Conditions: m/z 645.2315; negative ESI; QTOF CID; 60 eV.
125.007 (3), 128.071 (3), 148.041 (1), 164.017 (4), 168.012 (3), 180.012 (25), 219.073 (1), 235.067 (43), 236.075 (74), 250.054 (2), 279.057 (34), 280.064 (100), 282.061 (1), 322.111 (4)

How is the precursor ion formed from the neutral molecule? [2M-H]-
Molecular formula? C16H21NO4S
Assign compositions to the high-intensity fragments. 322.111 C16H20NO4S-, 280.064 C13H14NO4S-, 236.075 C12H14NO2S-, 180.012 C8H6NO2S-, 164.017 C8H6NOS-
What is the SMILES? CC(C)S(=O)c1ccc(C(=O)N2CCC(C)(C(=O)O)C2)cc1
